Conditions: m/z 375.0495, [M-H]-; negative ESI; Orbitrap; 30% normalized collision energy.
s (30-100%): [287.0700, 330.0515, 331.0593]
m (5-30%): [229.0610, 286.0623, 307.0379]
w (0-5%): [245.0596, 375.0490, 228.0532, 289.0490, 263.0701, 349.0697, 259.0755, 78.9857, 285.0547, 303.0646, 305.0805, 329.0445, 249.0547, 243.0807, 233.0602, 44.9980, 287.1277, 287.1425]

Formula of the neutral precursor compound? C21H12O7. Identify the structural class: Organoheterocyclic compounds > Benzopyrans > 1-benzopyrans. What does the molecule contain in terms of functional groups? carboxylic acid; lactone; phenol; benzene ring. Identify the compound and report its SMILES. O=C(O)c1ccc2c(c1)C(=O)OC21c2ccc(O)cc2Oc2cc(O)ccc21. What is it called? 5-Carboxyfluorescein.
